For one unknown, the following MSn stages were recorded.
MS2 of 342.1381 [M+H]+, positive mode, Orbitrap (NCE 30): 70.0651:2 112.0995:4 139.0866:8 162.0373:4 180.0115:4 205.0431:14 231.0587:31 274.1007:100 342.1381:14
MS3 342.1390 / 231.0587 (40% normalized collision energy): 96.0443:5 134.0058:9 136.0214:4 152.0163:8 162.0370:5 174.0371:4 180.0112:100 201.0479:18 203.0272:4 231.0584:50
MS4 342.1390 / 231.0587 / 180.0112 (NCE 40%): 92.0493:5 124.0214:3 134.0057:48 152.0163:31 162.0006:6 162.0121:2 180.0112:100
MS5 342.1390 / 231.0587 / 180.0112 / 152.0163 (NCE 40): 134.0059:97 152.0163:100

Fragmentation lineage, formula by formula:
C17H20N5OS+, minus C5H9N3 gives C12H11N2OS+
FORMULA	C17H19N5OS
NAME	(4-(2-(1H-pyrazol-1-yl)ethyl)piperazin-1-yl)(benzo)d(thiazol-2-yl)methanone
SMILES	O=C(c1nc2ccccc2s1)N1CCN(CCn2cccn2)CC1
